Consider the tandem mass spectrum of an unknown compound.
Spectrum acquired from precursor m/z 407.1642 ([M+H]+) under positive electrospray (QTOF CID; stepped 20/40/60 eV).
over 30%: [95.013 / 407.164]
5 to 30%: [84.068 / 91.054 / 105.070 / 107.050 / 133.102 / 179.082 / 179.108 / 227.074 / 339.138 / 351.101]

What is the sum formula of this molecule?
C20H26N2O5S
Please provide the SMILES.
O=S(=O)(c1ccc(OC)c(C(C)(C)C)c1)N1CCN(C(=O)c2ccco2)CC1
